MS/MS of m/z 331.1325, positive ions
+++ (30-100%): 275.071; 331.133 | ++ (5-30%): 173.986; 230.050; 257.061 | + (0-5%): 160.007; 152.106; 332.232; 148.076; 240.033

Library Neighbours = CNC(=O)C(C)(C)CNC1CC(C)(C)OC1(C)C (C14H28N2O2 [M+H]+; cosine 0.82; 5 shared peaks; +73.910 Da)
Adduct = [M+H]+
Candidate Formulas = C14H22N2O5S (+0.9 ppm), C16H23ClO5 (+5.5 ppm), C10H18N8O3S (+9.0 ppm); 64 CHNOPSFCl formulas within 10 ppm
Formula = C14H22N2O5S
Neutral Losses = C4H8 (butene) to 275.071
Smiles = CCC1(O)CN(C(=O)c2ccc(S(=O)(=O)NC(C)(C)C)o2)C1
Instrument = Bruker timsTOF Pro 2
Collision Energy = 20 eV
Ccs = 182.1
